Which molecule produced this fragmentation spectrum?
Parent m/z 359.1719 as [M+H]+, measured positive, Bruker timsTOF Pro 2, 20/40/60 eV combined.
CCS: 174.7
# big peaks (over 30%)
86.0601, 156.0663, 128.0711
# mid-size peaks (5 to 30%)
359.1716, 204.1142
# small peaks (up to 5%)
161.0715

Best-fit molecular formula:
C18H22N4O4
SMILES:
CC(=O)N1CCOCC1C(=O)N1CCN(c2nc3ccccc3o2)CC1
